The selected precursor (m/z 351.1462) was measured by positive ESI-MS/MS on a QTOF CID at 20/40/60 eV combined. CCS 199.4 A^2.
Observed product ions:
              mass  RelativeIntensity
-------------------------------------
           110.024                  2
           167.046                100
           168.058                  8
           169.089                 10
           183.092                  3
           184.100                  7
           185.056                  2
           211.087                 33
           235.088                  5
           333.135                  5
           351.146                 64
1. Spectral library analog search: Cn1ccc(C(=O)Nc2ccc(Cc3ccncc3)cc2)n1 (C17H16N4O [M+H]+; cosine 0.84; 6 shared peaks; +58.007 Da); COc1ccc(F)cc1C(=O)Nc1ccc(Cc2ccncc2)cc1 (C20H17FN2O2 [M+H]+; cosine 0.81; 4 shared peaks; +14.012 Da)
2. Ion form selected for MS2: [M+H]+
3. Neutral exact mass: 350.1379
4. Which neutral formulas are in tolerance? C16H25ClF2N2S (-1.7 ppm), C19H18N4O3 (+3.0 ppm), C16H22ClF3N2O (+4.7 ppm); 73 CHNOPSFCl formulas within 10 ppm
5. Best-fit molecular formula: C19H18N4O3
6. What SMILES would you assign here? Cn1cc(C(=O)Nc2ccc(Cc3ccncc3)cc2)c(=O)n(C)c1=O
